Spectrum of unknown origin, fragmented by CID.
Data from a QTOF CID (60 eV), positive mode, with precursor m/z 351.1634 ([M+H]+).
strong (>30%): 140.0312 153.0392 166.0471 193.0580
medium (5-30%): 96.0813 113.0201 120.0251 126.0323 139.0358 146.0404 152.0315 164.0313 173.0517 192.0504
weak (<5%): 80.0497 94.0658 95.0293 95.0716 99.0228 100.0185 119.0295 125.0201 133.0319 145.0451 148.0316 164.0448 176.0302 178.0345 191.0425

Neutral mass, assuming [M+H]+: 351.1634 - 1.0073 = 350.1561 Da.
Formula: C17H20F2N4O2, +2.0 ppm, RDBE 9 (one of 60 candidates at 10 ppm).
The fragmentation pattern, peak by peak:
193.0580 C10H7F2N2+, loss of C7H14N2O2
164.0313 C9H4F2N+, loss of C8H17N3O2
146.0404 C9H5FN+, loss of C8H16FN3O2
113.0201 C6H3F2+, loss of C11H18N4O2
96.0813 C6H10N+, loss of C11H11F2N3O2
Proposed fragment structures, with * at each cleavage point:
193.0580 *Cc1ccn(-c2ccc(F)cc2F)n1
113.0201 *c1ccc(F)cc1F
The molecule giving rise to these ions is c1c(F)ccc(-n2ccc(CN3CCCC(O)(CC(N)=O)C3)n2)c1F (C17H20F2N4O2).
